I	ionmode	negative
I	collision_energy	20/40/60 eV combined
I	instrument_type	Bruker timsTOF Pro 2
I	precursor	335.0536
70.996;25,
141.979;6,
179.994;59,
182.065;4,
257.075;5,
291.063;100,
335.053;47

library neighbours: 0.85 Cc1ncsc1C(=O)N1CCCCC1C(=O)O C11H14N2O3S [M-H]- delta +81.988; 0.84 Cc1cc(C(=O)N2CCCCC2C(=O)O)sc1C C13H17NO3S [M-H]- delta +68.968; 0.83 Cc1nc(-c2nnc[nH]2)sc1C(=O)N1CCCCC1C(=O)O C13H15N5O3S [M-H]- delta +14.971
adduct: [M-H]-
candidate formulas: C15H16N2O3S2 (+1.9 ppm), C17H14F2O3S (-6.8 ppm), C11H18ClN4O2PS (+9.6 ppm), C10H11ClF6N4 (+9.6 ppm); 113 CHNOPSFCl formulas within 10 ppm
formula: C15H16N2O3S2
fragments: 291.063 C14H15N2OS2-; 179.994 C8H6NS2-
name: 1-[4-methyl-2-(thiophen-2-yl)-1,3-thiazole-5-carbonyl]piperidine-2-carboxylic acid
smiles: Cc1nc(-c2cccs2)sc1C(=O)N1CCCCC1C(=O)O
